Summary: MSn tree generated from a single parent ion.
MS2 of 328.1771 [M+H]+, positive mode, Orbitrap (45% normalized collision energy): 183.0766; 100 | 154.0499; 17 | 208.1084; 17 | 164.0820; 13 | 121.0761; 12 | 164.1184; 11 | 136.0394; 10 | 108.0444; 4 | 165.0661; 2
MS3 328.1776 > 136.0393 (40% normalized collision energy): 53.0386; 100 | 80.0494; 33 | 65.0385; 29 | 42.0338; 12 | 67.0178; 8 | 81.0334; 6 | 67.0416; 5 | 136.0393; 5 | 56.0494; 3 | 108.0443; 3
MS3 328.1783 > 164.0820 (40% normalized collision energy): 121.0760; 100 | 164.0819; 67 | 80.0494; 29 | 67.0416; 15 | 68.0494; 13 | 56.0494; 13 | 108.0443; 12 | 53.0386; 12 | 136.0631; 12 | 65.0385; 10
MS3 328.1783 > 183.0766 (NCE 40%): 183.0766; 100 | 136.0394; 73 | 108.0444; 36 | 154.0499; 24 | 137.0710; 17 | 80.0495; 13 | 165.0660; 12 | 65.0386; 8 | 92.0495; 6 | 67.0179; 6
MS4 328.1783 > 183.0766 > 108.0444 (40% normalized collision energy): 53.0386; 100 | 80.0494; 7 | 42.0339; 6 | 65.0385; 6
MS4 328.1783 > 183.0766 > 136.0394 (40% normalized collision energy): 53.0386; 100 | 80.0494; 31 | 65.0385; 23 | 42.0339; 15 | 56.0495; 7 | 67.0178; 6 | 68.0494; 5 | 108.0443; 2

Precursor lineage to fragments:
C17H22N5O2+ -(C10H16N4)-> C7H6NO2+
C17H22N5O2+ -(C9H12N2O)-> C8H10N3O+
FORMULA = C17H21N5O2
SMILES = c1(C)c(C)nn(C)c(=O)c1C(=O)N1CCN(c2ccccn2)CC1
